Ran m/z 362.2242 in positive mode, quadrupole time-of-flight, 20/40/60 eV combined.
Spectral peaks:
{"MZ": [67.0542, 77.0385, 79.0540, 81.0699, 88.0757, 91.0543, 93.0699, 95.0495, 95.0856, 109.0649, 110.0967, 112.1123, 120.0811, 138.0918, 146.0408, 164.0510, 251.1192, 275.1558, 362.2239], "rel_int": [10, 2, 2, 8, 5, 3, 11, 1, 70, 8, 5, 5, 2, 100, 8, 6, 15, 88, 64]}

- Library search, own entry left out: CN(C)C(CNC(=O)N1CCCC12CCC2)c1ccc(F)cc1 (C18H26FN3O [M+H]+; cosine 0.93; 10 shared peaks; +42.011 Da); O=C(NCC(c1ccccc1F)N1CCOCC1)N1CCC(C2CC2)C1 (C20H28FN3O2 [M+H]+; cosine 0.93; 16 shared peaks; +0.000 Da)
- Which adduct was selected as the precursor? [M+H]+
- Candidate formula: C20H28FN3O2
- Major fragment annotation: 275.1558 C16H20FN2O+; 138.0918 C8H12NO+; 95.0856 C7H11+
- What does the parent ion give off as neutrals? C4H9NO (morpholine) to 275.1558
- What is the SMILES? O=C(NCC(c1ccccc1F)N1CCOCC1)N1CCC2CCCC21
